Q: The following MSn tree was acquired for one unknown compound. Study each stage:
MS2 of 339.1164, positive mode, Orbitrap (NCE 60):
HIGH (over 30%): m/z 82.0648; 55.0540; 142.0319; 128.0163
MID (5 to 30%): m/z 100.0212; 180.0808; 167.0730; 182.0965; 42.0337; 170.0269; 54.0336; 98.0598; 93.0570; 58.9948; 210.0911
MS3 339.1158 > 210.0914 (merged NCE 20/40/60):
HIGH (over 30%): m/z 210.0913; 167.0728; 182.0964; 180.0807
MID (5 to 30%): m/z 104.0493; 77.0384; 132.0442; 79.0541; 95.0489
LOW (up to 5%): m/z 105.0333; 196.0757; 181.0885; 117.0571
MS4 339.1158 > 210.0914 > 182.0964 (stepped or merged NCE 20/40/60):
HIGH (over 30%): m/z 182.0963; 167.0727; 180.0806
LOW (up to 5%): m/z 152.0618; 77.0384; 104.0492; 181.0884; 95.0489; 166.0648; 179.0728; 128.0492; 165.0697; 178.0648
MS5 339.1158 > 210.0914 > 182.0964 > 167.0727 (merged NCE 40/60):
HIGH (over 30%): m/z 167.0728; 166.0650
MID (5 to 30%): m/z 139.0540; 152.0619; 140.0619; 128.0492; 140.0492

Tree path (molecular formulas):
C19H19N2O2S+ -(C5H7NOS)-> C14H12NO+ -(CO)-> C13H12N+ -(CH3)-> C12H9N+
Question: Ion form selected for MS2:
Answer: [M+H]+
Question: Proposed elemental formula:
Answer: C19H18N2O2S
Question: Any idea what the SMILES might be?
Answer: Cc1nc(SCC(=O)N(c2ccccc2)c2ccccc2)oc1C
Question: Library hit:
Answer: 2-[(4,5-dimethyl-1,3-oxazol-2-yl)sulfanyl]-N,N-diphenylacetamide
